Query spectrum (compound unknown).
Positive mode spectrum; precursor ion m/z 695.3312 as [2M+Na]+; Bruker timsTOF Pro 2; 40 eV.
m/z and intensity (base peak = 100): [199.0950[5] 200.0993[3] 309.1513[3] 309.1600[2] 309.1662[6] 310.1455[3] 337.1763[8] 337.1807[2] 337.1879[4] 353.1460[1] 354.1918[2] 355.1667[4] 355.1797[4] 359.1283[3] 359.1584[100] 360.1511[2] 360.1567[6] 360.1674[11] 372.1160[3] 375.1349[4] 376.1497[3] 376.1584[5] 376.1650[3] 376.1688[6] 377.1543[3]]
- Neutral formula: C18H20N6O
- Best-matching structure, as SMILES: n12c(nnc1C1CC1)CN(Cc1nc(-c3ccc(C)cc3)no1)CC2
